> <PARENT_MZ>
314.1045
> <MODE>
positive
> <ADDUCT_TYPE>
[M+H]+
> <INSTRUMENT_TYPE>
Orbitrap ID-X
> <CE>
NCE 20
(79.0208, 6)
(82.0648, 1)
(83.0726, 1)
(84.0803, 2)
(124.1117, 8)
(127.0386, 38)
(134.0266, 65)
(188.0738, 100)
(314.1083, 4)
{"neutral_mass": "313.0984", "precursor_ion": "C14H20NO5S+", "formula": "C14H19NO5S", "groups": "sulfonamide; piperidine", "smiles": "Cc1cc(OC2CCN(S(=O)(=O)C3CC3)CC2)cc(=O)o1"}
